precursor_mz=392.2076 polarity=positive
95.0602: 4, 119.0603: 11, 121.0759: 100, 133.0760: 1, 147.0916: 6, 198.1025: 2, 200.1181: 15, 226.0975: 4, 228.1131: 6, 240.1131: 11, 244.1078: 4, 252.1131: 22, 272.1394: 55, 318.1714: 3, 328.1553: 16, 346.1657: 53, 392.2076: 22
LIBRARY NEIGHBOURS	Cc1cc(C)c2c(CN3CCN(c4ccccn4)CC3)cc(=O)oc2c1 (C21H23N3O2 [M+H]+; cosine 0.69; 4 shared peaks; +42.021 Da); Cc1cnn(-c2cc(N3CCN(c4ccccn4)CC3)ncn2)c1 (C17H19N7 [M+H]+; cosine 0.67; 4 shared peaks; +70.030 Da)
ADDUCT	[M+H]+
FORMULA	C22H25N5O2
FRAGMENTS	346.1657 C20H20N5O+; 272.1394 C15H18N3O2+; 121.0759 C7H9N2+
NAME	ETHYL 6,7-DIMETHYL-3-[4-(PYRIDIN-2-YL)PIPERAZIN-1-YL]QUINOXALINE-2-CARBOXYLATE
SMILES	CCOC(=O)c1nc2cc(C)c(C)cc2nc1N1CCN(c2ccccn2)CC1
INSTRUMENT	Orbitrap ID-X
COLLISION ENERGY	30% (normalized)
